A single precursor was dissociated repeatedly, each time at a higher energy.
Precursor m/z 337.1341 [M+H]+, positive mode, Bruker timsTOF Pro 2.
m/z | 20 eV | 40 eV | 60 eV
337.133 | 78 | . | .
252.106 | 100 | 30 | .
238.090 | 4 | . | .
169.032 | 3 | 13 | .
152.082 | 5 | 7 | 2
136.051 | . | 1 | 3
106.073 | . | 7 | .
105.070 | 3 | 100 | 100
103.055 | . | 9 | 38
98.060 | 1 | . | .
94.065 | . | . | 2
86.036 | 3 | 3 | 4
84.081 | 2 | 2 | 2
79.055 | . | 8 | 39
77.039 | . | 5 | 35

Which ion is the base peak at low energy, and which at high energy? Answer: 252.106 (C13H18NO2S+) and 105.070 (C8H9+), respectively.
- Major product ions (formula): 252.106 C13H18NO2S+, 169.032 C8H9O2S+, 105.070 C8H9+, 103.055 C8H7+, 79.055 C6H7+, 77.039 C6H5+
- Provide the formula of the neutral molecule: C15H20N4O3S
- Assigned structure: CCc1ccccc1S(=O)(=O)N1CCCCC1c1nc(=O)[nH][nH]1
